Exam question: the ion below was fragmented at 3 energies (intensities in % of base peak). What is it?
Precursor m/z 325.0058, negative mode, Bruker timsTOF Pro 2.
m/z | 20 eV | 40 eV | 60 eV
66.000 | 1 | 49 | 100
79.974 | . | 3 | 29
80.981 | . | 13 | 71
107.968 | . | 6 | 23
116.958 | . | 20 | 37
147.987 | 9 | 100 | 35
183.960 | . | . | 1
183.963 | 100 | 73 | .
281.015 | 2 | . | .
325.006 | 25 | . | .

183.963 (C7H3ClNOS-) rules the low-energy spectrum, and 66.000 (C3NO-) rules the high-energy one.
Adduct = [M-H]-
Fragments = 183.963 C7H3ClNOS-; 147.987 C7H2NOS-; 116.958 C4H2ClS-; 80.981 C4HS-; 79.974 C4S-; 66.000 C3NO-
Formula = C13H11ClN2O4S
Smiles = O=C(O)C1CCN(C(=O)c2cc(-c3ccc(Cl)s3)on2)C1
